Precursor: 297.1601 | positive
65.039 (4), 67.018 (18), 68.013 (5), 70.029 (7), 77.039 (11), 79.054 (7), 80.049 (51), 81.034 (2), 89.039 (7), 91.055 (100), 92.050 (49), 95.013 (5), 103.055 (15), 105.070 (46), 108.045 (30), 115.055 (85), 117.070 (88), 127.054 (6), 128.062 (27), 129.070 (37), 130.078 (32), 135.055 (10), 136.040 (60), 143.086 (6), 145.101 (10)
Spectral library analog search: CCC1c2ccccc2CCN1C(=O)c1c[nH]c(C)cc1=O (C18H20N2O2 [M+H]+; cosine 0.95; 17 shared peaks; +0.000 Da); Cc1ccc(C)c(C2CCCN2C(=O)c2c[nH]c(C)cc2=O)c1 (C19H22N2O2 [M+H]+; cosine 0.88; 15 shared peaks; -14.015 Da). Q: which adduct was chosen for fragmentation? [M+H-H2O]+. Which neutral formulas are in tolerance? C11H22N8OS (-1.1 ppm), C18H22N2O3 (+1.1 ppm), C12H28Cl2N4O (-2.0 ppm), C14H28ClFO4 (-8.4 ppm); 36 CHNOPSFCl formulas within 10 ppm. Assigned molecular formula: C18H22N2O3. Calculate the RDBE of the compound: 9. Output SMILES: O=C(c1cc(C)no1)N1CCC(Oc2ccc(C)c(C)c2)CC1. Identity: 4-(3,4-dimethylphenoxy)-1-(3-methyl-1,2-oxazole-5-carbonyl)piperidine. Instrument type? Bruker timsTOF Pro 2. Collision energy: 60 eV. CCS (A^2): 172.1.
